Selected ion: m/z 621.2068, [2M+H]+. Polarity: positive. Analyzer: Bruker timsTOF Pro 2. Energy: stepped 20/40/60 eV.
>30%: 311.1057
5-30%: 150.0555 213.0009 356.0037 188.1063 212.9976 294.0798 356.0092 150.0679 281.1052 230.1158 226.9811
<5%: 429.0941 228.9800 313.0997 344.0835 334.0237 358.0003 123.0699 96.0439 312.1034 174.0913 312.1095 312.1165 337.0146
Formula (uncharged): C14H18N2O4S
MS2 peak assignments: 311.1057 C14H19N2O4S+, 294.0798 C14H16NO4S+, 212.9976 C7H5N2O4S+, 188.1063 C12H14NO+, 150.0555 C8H8NO2+
Proper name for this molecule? 2-(cyclopent-2-en-1-yl)-N-(2-methoxy-5-sulfamoylphenyl)acetamide
Proposed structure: COc1ccc(S(N)(=O)=O)cc1NC(=O)CC1C=CCC1
